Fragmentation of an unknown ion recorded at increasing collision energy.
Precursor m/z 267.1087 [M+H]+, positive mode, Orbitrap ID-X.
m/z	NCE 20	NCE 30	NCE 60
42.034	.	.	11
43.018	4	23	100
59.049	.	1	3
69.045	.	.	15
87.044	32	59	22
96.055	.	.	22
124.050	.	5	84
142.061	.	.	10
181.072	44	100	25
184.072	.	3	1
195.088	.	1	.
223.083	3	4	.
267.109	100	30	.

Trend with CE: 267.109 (C11H15N4O4+) dominant early, 43.018 (C2H3O+) dominant late.
1. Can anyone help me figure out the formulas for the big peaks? 181.072 C7H9N4O2+; 87.044 C4H7O2+; 43.018 C2H3O+
2. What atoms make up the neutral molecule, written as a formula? C11H14N4O4
3. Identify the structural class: Imidazopyrimidines / Purines and purine derivatives
4. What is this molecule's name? Doxofylline
5. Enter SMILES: Cn1c(=O)c2c(ncn2CC2OCCO2)n(C)c1=O
